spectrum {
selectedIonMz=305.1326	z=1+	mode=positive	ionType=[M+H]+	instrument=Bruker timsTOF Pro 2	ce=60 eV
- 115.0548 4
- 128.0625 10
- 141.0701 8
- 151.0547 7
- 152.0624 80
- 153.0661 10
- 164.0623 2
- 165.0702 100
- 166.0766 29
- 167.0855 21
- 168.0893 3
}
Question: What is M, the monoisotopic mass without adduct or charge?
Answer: 304.1245
Question: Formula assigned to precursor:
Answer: C16H21N2O2S+
Question: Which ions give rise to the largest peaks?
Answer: 167.0855 C13H11+; 165.0702 C13H9+; 152.0624 C12H8+; 151.0547 C12H7+
Question: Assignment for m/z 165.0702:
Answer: C13H9+
Question: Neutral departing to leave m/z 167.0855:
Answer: C3H10N2O2S
Question: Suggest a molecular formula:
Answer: C16H20N2O2S
Question: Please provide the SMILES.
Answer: CN(C)S(=O)(=O)N(C)Cc1cccc(-c2ccccc2)c1
